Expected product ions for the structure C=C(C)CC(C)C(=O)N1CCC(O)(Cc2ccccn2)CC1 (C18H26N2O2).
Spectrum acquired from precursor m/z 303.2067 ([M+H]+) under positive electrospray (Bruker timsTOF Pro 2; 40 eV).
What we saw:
Abundant, over 30% | 146.097 [C10H12N+] 158.097 [C11H12N+]
Less abundant, 5 to 30% | 83.087 [C6H11+] 93.058 [C6H7N+] 117.058 [C8H7N+] 130.066 [C9H8N+] 131.074 [C9H9N+] 143.074 [C10H9N+] 144.082 [C10H10N+] 175.124 [C11H15N2+] 210.150 [C12H20NO2+]
Low abundance, up to 5% | 95.086 [C7H11+]
